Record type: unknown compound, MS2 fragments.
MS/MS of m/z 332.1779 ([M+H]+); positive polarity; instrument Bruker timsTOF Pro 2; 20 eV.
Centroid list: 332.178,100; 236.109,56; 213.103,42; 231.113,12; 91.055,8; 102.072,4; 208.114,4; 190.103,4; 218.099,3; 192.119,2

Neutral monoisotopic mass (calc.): 331.1696. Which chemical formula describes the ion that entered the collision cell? C18H23FN3O2+. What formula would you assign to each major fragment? 236.109 C13H15FNO2+, 208.114 C12H15FNO+, 190.103 C12H13FN+, 102.072 C5H9FN+, 91.055 C4H8FO+. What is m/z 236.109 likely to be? C13H15FNO2+. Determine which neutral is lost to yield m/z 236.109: C5H8N2. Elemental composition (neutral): C18H22FN3O2. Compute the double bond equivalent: 9. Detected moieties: amide, alcohol, benzene ring, pyrrolidine, pyrazole. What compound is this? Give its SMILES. Cc1cc(C)n(Cc2ccc(C(=O)N3CC(F)CC3CO)cc2)n1.
